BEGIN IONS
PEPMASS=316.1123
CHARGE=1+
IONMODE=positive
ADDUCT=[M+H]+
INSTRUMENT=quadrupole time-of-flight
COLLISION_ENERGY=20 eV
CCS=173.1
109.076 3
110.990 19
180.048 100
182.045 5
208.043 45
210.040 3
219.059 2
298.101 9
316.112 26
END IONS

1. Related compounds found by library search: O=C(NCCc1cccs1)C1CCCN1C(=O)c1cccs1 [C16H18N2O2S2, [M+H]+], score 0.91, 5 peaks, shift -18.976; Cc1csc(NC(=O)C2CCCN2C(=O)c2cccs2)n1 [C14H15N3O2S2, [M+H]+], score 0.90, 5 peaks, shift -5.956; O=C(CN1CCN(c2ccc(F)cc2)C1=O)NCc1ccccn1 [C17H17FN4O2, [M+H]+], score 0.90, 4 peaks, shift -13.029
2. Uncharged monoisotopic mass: 315.1041
3. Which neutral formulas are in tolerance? C10H23Cl2N5S (-0.3 ppm), C24H13N (+0.7 ppm), C16H17N3O2S (+2.8 ppm), C21H14FNO (-2.9 ppm), C13H13N7O3 (-9.4 ppm); 49 CHNOPSFCl formulas within 10 ppm
4. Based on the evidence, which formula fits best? C16H17N3O2S
5. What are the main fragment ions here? 298.101 C16H16N3OS+; 208.043 C10H10NO2S+; 180.048 C9H10NOS+; 110.990 C5H3OS+; 109.076 C6H9N2+
6. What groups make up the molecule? amide; pyridine; pyrrolidine; thiophene
7. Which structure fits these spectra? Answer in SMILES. Cc1ccnc(NC(=O)C2CCCN2C(=O)c2cccs2)c1
